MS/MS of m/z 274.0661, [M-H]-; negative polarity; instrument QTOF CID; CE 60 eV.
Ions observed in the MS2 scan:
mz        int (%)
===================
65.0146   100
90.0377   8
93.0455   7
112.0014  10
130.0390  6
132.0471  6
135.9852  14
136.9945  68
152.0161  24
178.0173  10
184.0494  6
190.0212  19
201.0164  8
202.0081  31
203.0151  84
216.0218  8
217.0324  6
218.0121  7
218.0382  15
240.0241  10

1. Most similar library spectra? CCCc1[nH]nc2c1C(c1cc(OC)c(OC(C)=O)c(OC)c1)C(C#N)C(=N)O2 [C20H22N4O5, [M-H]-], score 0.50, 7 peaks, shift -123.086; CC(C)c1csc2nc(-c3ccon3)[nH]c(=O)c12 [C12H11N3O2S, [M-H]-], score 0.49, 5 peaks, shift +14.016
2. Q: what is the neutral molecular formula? C13H13N3O2S
3. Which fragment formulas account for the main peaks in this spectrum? 240.0241 C12H6N3OS-, 218.0382 C10H8N3OS-, 202.0081 C9H4N3OS-, 135.9852 C6H2NOS-
4. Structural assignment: CCc1cc2c(=O)[nH]c(Cc3cc(C)on3)nc2s1
5. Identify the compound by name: 6-ethyl-2-[(5-methyl-1,2-oxazol-3-yl)methyl]-3H,4H-thieno[2,3-d]pyrimidin-4-one
